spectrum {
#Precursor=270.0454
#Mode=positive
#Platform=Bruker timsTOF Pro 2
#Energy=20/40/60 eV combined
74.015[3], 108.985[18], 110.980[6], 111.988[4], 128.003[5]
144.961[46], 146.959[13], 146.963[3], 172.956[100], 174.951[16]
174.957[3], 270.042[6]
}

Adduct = [M+H-NH3]+
Formula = C13H16Cl2N2O
Smiles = NCC1CCN(C(=O)c2cccc(Cl)c2Cl)CC1
